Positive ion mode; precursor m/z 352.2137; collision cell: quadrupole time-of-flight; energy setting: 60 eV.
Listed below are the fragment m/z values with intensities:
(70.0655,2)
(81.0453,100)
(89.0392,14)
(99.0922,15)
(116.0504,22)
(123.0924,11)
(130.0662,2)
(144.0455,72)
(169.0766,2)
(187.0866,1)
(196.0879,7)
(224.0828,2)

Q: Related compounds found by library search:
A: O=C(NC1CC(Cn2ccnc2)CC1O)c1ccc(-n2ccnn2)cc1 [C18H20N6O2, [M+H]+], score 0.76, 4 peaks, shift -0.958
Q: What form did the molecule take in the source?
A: [M+H]+
Q: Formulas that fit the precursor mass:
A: C20H25N5O (+1.5 ppm), C12H26F5N5O (+1.9 ppm), C12H26FN7O4 (+9.7 ppm); 24 CHNOPSFCl formulas within 10 ppm
Q: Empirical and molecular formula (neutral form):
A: C20H25N5O
Q: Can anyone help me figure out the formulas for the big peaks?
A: 144.0455 C9H6NO+, 123.0924 C7H11N2+, 116.0504 C8H6N+, 99.0922 C5H11N2+, 81.0453 C4H5N2+
Q: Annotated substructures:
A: amide, tertiary amine, benzene ring, indole, piperazine, imidazole
Q: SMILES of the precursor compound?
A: CC(C)n1ccnc1CN1CCN(C(=O)c2cc3ccccc3[nH]2)CC1
